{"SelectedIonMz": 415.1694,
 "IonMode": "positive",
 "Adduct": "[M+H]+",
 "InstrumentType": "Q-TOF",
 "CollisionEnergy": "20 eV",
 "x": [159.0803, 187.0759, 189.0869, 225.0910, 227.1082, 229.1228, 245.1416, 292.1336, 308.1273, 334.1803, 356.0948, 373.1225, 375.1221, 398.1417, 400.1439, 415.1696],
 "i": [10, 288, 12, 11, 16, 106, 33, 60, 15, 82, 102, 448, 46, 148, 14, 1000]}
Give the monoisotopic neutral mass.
414.1613
Elemental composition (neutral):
C22H26N2O4S
Exercise: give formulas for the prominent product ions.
398.1417 C22H24NO4S+; 373.1225 C19H21N2O4S+; 356.0948 C19H18NO4S+; 229.1228 C15H17O2+; 187.0759 C12H11O2+
Functional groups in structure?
amide, sulfonamide, benzene ring
Which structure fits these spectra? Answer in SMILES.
CC(C)c1ccc2c(c1)C1(CCO2)CC1C(=O)NCc1ccc(S(N)(=O)=O)cc1
